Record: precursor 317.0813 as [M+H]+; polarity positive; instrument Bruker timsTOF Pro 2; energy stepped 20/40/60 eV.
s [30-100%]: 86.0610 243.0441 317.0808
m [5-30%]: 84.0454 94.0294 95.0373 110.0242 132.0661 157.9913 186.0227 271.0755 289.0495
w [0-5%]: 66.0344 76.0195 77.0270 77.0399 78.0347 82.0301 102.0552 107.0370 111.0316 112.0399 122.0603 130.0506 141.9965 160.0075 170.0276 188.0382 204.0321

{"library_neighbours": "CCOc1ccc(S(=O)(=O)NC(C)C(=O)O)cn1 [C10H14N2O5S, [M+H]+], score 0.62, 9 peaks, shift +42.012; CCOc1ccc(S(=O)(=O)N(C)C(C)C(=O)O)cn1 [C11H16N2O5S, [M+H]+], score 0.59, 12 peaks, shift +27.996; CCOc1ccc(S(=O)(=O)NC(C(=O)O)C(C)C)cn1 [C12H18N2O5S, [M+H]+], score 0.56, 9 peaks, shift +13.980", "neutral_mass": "316.0729", "formula": "C12H16N2O6S", "smiles": "CCOc1ccc(S(=O)(=O)N2CCOC(C(=O)O)C2)cn1"}
